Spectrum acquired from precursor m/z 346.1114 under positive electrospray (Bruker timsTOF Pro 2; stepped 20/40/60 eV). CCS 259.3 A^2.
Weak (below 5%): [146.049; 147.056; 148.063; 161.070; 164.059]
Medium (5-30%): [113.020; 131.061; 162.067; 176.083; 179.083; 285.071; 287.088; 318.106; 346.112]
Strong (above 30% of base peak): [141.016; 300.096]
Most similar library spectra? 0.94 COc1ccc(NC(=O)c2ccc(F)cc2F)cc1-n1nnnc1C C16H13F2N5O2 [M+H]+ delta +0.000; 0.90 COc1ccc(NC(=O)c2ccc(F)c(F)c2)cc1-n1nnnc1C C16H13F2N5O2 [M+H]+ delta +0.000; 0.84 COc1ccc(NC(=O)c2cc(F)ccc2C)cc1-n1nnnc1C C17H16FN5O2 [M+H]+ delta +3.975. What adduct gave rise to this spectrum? [M+H]+. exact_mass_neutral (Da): 345.1037. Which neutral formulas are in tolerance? C16H13F2N5O2 (+1.1 ppm), C13H26Cl2NO3P (+4.0 ppm), C14H15N7O2S (+9.6 ppm); 75 CHNOPSFCl formulas within 10 ppm. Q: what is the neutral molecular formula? C16H13F2N5O2. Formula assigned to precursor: C16H14F2N5O2+. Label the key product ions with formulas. 141.016 C7H3F2O+, 113.020 C6H3F2+. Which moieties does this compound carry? amide; methoxy; benzene ring; aryl fluoride. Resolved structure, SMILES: COc1ccc(NC(=O)c2c(F)cccc2F)cc1-n1nnnc1C.
